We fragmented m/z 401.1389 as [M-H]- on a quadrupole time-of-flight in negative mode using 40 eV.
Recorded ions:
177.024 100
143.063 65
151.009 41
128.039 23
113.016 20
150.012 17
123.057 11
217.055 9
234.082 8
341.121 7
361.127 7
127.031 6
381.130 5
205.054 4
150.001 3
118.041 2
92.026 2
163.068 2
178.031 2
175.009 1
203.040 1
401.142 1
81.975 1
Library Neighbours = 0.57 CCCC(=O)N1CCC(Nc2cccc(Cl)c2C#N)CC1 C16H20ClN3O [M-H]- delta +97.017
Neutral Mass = 402.1450
Formula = C16H21F3N6OS
Fragments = 177.024 C7H5N4S-; 151.009 C5H3N4S-; 150.012 C6H4N3S-; 143.063 C6H8FN2O-; 123.057 C6H7N2O-
Smiles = CC(C(=O)NCC1CC(Nc2ncnc3scnc23)C1)N(C)CC(F)(F)F
